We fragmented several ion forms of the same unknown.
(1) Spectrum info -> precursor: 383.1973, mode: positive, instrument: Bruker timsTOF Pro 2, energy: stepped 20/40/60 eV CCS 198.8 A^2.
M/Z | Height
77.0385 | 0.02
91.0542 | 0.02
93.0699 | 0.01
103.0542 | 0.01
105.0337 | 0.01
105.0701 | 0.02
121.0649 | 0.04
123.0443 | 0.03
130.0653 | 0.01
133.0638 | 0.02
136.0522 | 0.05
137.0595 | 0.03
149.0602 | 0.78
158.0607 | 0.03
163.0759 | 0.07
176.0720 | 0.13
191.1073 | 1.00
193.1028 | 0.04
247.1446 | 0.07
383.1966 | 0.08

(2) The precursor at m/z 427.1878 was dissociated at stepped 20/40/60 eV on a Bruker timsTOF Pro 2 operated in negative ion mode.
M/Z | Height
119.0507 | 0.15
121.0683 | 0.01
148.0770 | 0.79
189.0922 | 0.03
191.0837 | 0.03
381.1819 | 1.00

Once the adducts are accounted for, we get 382.1900 from 383.1973 as [M+H]+, 382.1896 from 427.1878 as [M+HCOO]-.
Based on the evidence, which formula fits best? C22H26N2O4
Assigned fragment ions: from the [M+HCOO]- precursor, 381.1819 C22H25N2O4-, 189.0922 C12H13O2-, 148.0770 C9H10NO-, 119.0507 C8H7O-
Canonical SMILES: CC(C)C(NC(=O)N1CCc2ccc(O)cc2C1)c1ccc2c(c1)OCCO2
Exam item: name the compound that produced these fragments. N-[1-(2,3-dihydro-1,4-benzodioxin-6-yl)-2-methylpropyl]-7-hydroxy-1,2,3,4-tetrahydroisoquinoline-2-carboxamide
